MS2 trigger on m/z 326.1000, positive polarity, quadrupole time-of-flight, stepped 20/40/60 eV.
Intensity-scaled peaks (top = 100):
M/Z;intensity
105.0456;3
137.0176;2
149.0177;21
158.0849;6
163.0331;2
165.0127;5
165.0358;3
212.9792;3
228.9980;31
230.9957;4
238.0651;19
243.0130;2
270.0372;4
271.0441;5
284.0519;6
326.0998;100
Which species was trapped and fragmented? [M+H]+
Exact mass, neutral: 325.0919
Can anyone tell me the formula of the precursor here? C14H20N3O2S2+
What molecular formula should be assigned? C14H19N3O2S2
Predicted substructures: sulfonamide; thioether; benzene ring; imidazole
Which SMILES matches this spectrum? C=C(C)CSc1nc2cc(S(N)(=O)=O)ccc2n1CCC
